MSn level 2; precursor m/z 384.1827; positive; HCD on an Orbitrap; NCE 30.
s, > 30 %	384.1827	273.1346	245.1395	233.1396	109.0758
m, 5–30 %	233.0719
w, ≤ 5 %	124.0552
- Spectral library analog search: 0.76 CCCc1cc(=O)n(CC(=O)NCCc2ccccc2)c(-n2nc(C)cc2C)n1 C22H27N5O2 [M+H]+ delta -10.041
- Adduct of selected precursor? [M+H]+
- Exact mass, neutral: 383.1758
- Formulas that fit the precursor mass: C16H27F2NO7 (-0.4 ppm), C20H22FN5O2 (-0.9 ppm), C11H24F2N9O2P (-1.1 ppm), C15H25N7O3S (+3.8 ppm), C9H25ClF3N9O2 (-4.6 ppm); 33 CHNOPSFCl formulas within 5 ppm
- Provide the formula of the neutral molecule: C20H22FN5O2
- Ion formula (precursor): C20H23FN5O2+
- SMILES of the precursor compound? CCCc1cc(=O)n(CC(=O)Nc2cccc(F)c2)c(-n2nc(C)cc2C)n1
